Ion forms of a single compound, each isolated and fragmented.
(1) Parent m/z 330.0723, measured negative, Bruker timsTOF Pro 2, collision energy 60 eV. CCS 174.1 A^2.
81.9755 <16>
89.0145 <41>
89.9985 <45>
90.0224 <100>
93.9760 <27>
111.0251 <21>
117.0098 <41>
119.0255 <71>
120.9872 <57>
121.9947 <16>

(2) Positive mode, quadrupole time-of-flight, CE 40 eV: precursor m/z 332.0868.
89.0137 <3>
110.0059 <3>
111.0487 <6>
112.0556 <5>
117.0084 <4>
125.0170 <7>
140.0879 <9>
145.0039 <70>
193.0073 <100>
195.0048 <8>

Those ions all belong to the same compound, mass 331.0796 from 330.0723 as [M-H]-, 331.0795 from 332.0868 as [M+H]+.
- Which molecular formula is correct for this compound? C16H14FN3O2S
- Fragmentation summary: from the [M-H]- precursor, 121.9947 C5H2N2S-, 119.0255 C6H3N2O-, 117.0098 C6HN2O-, 90.0224 C5H2N2-, 89.0145 C5HN2-
- Give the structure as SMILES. CCN(C(=O)c1cc(C#N)c(SC)[nH]c1=O)c1ccc(F)cc1
